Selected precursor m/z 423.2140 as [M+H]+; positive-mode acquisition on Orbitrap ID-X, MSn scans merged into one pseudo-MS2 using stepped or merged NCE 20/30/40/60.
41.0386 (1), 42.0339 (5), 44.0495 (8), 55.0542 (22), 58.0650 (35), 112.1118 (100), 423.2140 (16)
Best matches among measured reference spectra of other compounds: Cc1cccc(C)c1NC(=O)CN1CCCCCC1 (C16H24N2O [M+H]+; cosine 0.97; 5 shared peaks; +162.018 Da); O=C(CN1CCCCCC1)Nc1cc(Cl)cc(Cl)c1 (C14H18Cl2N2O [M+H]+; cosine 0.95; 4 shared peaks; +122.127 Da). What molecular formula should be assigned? C22H26N6O3. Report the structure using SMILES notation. N(C(=O)CN1CCCCCC1)c1ccc(NC(=O)Cn2nc3ccccn3c2=O)cc1.
